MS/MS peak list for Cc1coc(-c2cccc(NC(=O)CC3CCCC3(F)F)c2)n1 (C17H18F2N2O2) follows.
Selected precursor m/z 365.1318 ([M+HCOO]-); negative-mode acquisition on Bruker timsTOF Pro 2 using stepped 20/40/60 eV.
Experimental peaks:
125.040 10
158.062 2
158.066 2
158.074 2 C11H10O-
173.072 18 C10H9N2O-
223.085 2
249.099 3
251.083 13 C15H11N2O2-
279.115 26
279.126 3
279.133 3 C15H17F2N2O-
299.120 100 C17H16FN2O2-
319.126 57 C17H17F2N2O2-
CCS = 189.5
